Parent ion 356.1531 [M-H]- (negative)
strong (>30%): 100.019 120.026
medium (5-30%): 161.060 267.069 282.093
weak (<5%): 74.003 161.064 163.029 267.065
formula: C18H20FN5O2
fragments: 267.069 C14H8FN4O-, 120.026 C7H3FN-, 100.019 C7H2N-, 74.003 C5N-
rdbe: 11
smiles: CN1CCOC(CNC(=O)c2ccc(F)c(C#N)c2)C1c1cncn1C
instrument: Bruker timsTOF Pro 2
collision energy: 40 eV
ccs: 185.0
